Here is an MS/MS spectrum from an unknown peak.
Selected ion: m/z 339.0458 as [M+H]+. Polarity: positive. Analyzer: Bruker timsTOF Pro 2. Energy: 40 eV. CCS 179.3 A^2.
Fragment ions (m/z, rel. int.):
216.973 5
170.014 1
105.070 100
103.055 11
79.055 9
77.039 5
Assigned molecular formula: C16H15ClO4S
Structure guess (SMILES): O=S(=O)(CCc1ccccc1)c1cc2c(cc1Cl)OCCO2
